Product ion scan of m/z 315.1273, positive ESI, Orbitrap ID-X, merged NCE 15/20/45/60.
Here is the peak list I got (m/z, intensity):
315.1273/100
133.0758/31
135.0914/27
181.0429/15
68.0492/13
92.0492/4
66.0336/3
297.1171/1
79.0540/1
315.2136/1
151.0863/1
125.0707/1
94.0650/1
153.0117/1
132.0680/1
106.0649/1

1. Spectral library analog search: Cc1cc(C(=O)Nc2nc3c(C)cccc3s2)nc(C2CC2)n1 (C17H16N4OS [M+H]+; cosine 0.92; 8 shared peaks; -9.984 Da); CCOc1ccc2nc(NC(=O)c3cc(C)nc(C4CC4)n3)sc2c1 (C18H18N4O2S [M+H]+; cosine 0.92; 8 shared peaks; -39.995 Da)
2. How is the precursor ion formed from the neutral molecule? [M+H]+
3. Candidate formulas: C12H23FO6S (+0.3 ppm), C16H18N4OS (-0.3 ppm), C12H21ClF2N2O3 (-2.7 ppm); 23 CHNOPSFCl formulas within 5 ppm
4. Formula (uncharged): C16H18N4OS
5. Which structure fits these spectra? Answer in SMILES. Cc1cc(C(=O)Nc2nc3c(s2)CCCC3)nc(C2CC2)n1
6. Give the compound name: 2-Cyclopropyl-6-methyl-N-(4,5,6,7-tetrahydro-1,3-benzothiazol-2-yl)pyrimidine-4-carboxamide
